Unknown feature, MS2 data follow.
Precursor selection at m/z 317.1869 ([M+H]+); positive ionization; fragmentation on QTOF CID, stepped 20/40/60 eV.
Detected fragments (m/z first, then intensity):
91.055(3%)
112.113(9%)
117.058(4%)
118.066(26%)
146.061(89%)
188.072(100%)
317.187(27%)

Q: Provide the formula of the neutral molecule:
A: C18H24N2O3
Q: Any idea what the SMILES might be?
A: CCC1(CO)CCCN1C(=O)c1ccc2c(c1)CCN2C(C)=O
Q: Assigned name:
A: 1-{5-[2-ethyl-2-(hydroxymethyl)pyrrolidine-1-carbonyl]-2,3-dihydro-1H-indol-1-yl}ethan-1-one
